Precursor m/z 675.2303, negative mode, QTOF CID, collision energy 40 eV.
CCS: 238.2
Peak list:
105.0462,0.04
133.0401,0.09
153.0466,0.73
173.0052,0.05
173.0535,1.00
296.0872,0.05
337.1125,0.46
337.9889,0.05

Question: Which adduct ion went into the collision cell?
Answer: [2M-H]-
Question: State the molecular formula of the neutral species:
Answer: C15H16F2N4O3
Question: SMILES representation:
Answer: Cc1noc(C2CC2)c1NC(=O)Nc1cccnc1OCC(F)F
Question: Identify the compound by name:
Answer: 3-(5-cyclopropyl-3-methyl-1,2-oxazol-4-yl)-1-[2-(2,2-difluoroethoxy)pyridin-3-yl]urea
